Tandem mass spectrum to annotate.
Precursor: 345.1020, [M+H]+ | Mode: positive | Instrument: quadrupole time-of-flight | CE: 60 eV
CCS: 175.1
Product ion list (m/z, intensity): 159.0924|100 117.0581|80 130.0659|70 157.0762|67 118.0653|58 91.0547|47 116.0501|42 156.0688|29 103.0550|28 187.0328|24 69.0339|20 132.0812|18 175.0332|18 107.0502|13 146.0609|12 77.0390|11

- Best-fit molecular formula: C16H16N4O3S
- Write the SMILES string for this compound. Cc1ccccc1-n1ccnc1S(=O)(=O)Cc1noc(C2CC2)n1
